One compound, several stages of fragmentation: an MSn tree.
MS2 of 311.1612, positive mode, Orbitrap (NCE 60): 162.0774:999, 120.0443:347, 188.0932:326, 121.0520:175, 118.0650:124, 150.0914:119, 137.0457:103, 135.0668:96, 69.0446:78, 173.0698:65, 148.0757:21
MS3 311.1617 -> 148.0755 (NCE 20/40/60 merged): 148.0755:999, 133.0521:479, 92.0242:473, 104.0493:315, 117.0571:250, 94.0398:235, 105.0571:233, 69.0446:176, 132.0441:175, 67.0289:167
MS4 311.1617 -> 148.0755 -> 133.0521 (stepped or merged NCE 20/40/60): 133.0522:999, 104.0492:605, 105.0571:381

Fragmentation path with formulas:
C16H19N6O+ -(C7H9N5)-> C9H10NO+ -(CH3)-> C8H7NO+
Adduct	[M+H]+
Formula	C16H18N6O
Smiles	COc1ccccc1N1CCN(c2ncc(C#N)c(N)n2)CC1
